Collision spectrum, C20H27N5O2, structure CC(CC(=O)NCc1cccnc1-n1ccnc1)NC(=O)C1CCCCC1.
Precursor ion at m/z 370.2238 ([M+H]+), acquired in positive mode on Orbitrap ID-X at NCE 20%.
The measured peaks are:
strong (>30%): 203.118 370.223 [C20H28N5O2+]
medium (5-30%): 168.113 175.098 [C9H11N4+] 237.134 243.125 [C13H15N4O+] 260.150 [C13H18N5O+]
weak (<5%): 73.065 [C4H9O+]
